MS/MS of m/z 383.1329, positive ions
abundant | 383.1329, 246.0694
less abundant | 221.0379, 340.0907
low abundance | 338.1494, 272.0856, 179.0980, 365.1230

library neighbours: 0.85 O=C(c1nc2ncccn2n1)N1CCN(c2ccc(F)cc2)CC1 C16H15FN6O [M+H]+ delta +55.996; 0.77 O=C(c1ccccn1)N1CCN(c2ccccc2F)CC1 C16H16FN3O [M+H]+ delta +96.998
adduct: [M+H]+
neutral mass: 382.1264
formula: C20H19FN4OS
precursor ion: C20H20FN4OS+
groups: amide, aniline nitrogen, benzene ring, piperazine, thiazole, aryl fluoride
smiles: O=C(c1csc(Nc2ccccc2)n1)N1CCN(c2ccccc2F)CC1
instrument: Orbitrap ID-X
collision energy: NCE 20%
